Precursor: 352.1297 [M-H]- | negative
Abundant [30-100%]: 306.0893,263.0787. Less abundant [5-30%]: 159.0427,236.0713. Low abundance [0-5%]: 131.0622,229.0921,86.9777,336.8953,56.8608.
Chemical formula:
C19H19N3O4
Observed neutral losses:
C2H6O (ethanol) to 306.0893
Hydrogen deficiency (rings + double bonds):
12
Molecular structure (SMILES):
c1ncccc1C(NC(=O)CNC(=O)OCC)c1cc2ccccc2o1
MS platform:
Bruker timsTOF Pro 2
Which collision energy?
stepped 20/40/60 eV
Collision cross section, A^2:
198.1
